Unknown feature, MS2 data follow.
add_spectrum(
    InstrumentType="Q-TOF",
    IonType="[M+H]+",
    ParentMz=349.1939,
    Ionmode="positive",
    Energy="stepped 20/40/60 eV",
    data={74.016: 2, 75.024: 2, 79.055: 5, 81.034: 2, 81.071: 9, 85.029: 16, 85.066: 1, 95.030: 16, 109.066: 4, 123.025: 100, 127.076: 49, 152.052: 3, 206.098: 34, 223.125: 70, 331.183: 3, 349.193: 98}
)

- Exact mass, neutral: 348.1849
- Which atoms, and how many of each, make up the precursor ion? C19H26FN2O3+
- Product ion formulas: 223.125 C12H16FN2O+, 206.098 C12H13FNO+, 152.052 C8H7FNO+, 127.076 C7H11O2+, 123.025 C7H4FO+, 95.030 C6H4F+, 85.029 C4H5O2+, 81.071 C6H9+
- Write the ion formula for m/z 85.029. C4H5O2+
- Name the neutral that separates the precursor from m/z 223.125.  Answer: C7H10O2
- Elemental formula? C19H25FN2O3
- IHD? 8
- Does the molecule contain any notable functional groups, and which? amide; benzene ring; piperidine; aryl fluoride
- Tentative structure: O=C(CCC1CCCO1)NC1CCN(C(=O)c2ccccc2F)CC1
